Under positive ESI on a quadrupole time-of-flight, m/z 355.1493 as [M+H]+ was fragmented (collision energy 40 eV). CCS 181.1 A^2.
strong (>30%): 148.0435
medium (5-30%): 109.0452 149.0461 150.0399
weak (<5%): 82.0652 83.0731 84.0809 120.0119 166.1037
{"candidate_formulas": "C17H23FN2O3S (+1.9 ppm), C22H20F2O2 (-3.1 ppm), C20H19F5 (+3.8 ppm); 77 CHNOPSFCl formulas within 10 ppm", "formula": "C17H23FN2O3S", "precursor_ion": "C17H24FN2O3S+", "groups": "amide, sulfone, tertiary amine, benzene ring, aryl fluoride", "smiles": "CN1CCS(=O)(=O)CC1CC(=O)N(Cc1ccccc1F)C1CC1"}
